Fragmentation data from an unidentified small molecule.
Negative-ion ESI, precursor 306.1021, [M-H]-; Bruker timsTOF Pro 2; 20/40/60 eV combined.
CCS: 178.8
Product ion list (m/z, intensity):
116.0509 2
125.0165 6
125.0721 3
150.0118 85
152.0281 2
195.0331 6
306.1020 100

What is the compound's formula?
C15H18ClN3O2
What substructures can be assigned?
lactam, urea, benzene ring, aryl chloride
Title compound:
5-chloro-N-(1-ethyl-5-oxopyrrolidin-3-yl)-2,3-dihydro-1H-isoindole-2-carboxamide
Give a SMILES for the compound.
CCN1CC(NC(=O)N2Cc3ccc(Cl)cc3C2)CC1=O
